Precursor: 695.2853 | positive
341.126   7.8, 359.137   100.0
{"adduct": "[2M+Na]+", "formula": "C20H20N2O3", "fragments": "359.137 C20H20N2NaO3+, 341.126 C20H18N2NaO2+", "instrument": "Bruker timsTOF Pro 2", "collision_energy": "60 eV", "ccs": "250.2"}
